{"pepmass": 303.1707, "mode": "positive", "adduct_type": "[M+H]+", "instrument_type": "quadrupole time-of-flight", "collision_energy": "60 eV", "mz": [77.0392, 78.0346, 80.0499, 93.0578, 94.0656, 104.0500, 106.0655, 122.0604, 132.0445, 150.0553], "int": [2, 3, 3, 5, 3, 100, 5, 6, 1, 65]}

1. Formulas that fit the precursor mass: C17H22N2O3 (+1.3 ppm), C14H23FN2O4 (-2.5 ppm), C17H22F4 (-7.7 ppm); 21 CHNOPSFCl formulas within 10 ppm
2. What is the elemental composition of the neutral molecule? C17H22N2O3
3. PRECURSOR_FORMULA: C17H23N2O3+
4. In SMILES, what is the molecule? CCOC(=O)C(Cc1ccncc1)NC(=O)C1CC=CCC1
5. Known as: ethyl 2-[(cyclohex-3-en-1-yl)formamido]-3-(pyridin-4-yl)propanoate
